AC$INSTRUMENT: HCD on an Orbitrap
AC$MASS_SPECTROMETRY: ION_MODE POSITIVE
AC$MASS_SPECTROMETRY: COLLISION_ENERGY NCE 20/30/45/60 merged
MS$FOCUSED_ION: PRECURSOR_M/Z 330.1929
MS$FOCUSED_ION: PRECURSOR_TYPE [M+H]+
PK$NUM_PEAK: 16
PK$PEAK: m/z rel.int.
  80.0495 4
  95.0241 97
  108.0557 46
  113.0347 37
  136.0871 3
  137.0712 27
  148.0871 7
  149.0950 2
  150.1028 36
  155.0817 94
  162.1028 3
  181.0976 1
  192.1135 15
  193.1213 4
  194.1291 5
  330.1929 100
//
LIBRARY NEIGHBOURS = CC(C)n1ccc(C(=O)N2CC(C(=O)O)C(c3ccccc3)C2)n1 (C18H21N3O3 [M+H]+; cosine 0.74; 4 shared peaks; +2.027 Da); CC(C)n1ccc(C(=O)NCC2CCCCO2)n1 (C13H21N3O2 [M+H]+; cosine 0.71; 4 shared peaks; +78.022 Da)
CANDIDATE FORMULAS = C17H23N5O2 (+1.4 ppm), C14H24FN5O3 (-2.1 ppm), C17H31NOS2 (+2.8 ppm); 12 CHNOPSFCl formulas within 5 ppm
FORMULA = C17H23N5O2
FRAGMENTS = 192.1135 C10H14N3O+; 150.1028 C8H12N3+; 137.0712 C7H9N2O+; 108.0557 C5H6N3+; 95.0241 C4H3N2O+
SMILES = CC(C)n1ccc(C(=O)N(C)c2ccc(N3CCOCC3)nc2)n1
